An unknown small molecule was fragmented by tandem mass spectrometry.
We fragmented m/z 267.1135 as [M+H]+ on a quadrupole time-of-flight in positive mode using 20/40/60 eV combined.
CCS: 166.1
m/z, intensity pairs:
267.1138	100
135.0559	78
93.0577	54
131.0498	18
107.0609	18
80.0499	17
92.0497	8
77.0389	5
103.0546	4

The [M+H]+ assignment implies a neutral mass of 267.1135 - 1.0073 = 266.1062 Da.
Note: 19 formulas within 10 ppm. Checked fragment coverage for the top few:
C13H15FN2O3 -1.7 ppm, 100%
C16H14N2O2 +2.6 ppm, 100%
C9H11FN8O +8.4 ppm, 100%
Rather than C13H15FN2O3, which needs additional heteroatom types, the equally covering C16H14N2O2 is selected (+2.6 ppm, RDBE 11).
Proposed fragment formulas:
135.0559 C7H7N2O+, loss of C9H8O
131.0498 C9H7O+, loss of C7H8N2O
107.0609 C6H7N2+, loss of C10H8O2
103.0546 C8H7+, loss of C8H8N2O2
93.0577 C6H7N+, loss of C10H8NO2
92.0497 C6H6N+, loss of C10H9NO2
80.0499 C5H6N+, loss of C11H9NO2
77.0389 C6H5+, loss of C10H10N2O2; phenyl
Pieces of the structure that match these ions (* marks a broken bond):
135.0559 *C(=O)NCc1ccncc1
131.0498 *Cc1cc2ccccc2o1
107.0609 *NCc1ccncc1
93.0577 *Cc1ccncc1
Record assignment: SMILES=O=C(Cc1cc2ccccc2o1)NCc1ccncc1; formula=C16H14N2O2
